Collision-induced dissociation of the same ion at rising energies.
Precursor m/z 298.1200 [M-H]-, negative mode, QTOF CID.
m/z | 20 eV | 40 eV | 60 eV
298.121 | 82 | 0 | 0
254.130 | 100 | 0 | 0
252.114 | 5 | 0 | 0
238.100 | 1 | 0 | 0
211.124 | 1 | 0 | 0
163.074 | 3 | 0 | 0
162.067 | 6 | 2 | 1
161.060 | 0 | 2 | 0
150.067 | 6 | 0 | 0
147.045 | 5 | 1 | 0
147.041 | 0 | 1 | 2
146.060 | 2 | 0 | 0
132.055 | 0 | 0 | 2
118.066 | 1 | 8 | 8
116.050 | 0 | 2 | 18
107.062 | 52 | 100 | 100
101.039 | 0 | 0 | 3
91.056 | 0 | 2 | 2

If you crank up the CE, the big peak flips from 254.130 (C15H16N3O-) to 107.062 (C6H7N2-).
{"fragments": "254.130 C15H16N3O-; 116.050 C8H6N-; 107.062 C6H7N2-", "formula": "C16H17N3O3", "smiles": "Cc1ncc(C(=O)NC(Cc2ccccc2)C(=O)O)c(C)n1"}
